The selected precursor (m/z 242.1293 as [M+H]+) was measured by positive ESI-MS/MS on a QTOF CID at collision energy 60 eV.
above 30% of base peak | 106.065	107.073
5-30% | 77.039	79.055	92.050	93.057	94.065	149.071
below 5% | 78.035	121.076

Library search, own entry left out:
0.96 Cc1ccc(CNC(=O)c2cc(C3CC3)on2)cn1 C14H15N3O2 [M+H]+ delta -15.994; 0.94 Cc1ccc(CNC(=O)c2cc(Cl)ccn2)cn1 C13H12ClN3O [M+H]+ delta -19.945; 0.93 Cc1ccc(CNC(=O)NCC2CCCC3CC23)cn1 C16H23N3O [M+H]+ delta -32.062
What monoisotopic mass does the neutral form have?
241.1215
Which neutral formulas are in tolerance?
C14H15N3O (+2.1 ppm), C11H16FN3O2 (-2.6 ppm), C12H20NO2P (-4.7 ppm), C9H21FNO3P (-9.5 ppm); 10 CHNOPSFCl formulas within 10 ppm
Identify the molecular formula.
C14H15N3O
SMILES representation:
Cc1ccc(CNC(=O)c2cccc(C)n2)cn1
